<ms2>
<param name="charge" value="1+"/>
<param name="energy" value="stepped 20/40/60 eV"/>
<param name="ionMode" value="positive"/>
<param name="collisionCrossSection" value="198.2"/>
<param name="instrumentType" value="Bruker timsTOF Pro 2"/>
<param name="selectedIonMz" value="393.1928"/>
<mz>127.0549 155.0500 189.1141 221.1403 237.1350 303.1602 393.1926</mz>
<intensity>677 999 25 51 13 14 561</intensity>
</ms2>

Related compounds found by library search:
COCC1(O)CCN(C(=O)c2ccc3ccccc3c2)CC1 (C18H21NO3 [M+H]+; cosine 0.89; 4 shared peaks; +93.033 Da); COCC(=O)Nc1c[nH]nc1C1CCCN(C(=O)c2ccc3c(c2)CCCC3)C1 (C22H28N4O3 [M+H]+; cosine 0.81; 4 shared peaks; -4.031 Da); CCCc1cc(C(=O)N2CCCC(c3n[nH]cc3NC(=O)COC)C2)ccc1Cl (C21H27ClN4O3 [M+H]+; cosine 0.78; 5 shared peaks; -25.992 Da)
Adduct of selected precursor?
[M+H]+
Neutral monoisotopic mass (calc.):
392.1848
What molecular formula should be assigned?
C22H24N4O3
Substructures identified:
amide, methoxy, benzene ring, piperidine, pyrazole
Report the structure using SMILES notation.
c1cccc2ccc(C(=O)N3CCCC(c4n[nH]cc4NC(=O)COC)C3)cc12
